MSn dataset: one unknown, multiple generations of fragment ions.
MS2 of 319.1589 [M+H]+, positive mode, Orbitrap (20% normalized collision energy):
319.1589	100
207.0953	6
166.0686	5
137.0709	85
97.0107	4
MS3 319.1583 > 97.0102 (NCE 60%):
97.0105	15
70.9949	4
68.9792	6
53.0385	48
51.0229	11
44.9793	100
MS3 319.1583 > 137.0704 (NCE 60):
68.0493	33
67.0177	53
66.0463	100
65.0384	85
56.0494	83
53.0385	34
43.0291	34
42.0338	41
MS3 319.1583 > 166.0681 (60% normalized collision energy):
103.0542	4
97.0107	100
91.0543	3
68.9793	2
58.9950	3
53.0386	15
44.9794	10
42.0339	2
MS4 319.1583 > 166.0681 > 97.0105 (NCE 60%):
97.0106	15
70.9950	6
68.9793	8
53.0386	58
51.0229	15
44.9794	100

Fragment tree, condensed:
C16H23N4OS+ -(C11H18N4O)-> C5H5S+
C16H23N4OS+ -(C9H14N2S)-> C7H9N2O+
C16H23N4OS+ -(C7H11N3O)-> C9H12NS+ -(C4H7N)-> C5H5S+
Molecular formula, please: C16H22N4OS
SMILES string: Cc1nn(C)c(C)c1C(=O)NC1CCN(Cc2ccsc2)C1
